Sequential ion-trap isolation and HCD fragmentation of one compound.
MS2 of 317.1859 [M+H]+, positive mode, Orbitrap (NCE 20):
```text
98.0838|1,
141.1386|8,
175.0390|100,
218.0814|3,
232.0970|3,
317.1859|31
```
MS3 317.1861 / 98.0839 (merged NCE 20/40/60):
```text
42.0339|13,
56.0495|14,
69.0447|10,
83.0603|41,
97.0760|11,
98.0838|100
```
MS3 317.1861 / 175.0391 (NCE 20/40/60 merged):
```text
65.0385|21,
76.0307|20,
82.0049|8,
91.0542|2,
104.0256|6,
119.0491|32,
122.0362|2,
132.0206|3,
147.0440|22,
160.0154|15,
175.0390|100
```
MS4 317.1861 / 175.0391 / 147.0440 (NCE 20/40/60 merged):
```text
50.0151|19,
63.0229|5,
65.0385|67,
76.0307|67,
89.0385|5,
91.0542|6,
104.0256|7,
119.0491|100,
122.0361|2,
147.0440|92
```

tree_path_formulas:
C18H25N2O3+, minus C13H15O3 gives C5H10N2+
C18H25N2O3+, minus C8H18N2 gives C10H7O3+, minus CO gives C9H7O2+
Which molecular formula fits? C18H24N2O3. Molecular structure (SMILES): COc1ccc2occ(C(=O)N3CCN(C)CC3C(C)C)c2c1.
